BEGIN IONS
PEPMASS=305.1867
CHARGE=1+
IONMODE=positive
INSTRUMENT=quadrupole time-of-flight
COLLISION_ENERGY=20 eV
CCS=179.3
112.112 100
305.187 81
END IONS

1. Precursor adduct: [M+H]+
2. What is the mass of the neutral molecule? 304.1787
3. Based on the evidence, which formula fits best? C17H24N2O3
4. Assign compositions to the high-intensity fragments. 112.112 C7H14N+
5. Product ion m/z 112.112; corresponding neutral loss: C10H11NO3
6. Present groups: ester, amide, methoxy, tertiary amine, benzene ring
7. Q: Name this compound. methyl 3-[2-(azepan-1-yl)acetamido]-4-methylbenzoate
8. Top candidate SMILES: COC(=O)c1ccc(C)c(NC(=O)CN2CCCCCC2)c1
